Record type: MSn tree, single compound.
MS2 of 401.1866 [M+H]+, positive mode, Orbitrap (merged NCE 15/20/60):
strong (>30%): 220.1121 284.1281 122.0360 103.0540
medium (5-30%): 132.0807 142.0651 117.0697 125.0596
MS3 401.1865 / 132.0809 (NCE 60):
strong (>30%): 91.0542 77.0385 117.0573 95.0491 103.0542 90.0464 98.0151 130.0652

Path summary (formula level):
C25H25N2O3+, minus C16H15NO3 gives C9H10N+
- Give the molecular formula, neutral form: C25H24N2O3
- Please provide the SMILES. COc1ccccc1OCC(=O)NCC(c1ccccc1)c1c[nH]c2ccccc12
